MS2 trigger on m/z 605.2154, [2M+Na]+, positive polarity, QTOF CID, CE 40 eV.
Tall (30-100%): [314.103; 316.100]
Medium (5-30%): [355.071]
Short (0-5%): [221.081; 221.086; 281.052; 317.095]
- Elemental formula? C15H18ClN3O
- Note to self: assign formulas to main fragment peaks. 314.103 C15H18ClN3NaO+
- How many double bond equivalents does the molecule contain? 8
- Canonical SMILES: CC(C)(Cc1cccc(Cl)c1)C(=O)NCc1cc[nH]n1
